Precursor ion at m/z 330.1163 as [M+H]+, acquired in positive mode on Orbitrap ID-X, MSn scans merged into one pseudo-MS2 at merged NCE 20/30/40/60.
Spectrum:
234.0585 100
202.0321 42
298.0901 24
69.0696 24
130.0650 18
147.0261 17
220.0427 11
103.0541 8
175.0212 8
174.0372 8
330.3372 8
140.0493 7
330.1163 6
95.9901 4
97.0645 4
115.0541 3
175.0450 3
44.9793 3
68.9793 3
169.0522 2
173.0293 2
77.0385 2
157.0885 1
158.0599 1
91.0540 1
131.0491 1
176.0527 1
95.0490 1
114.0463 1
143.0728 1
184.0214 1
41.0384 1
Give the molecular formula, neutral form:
C18H19NO3S
SMILES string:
COC(=O)c1cc(-c2ccccc2)sc1NC(=O)C1CCCC1
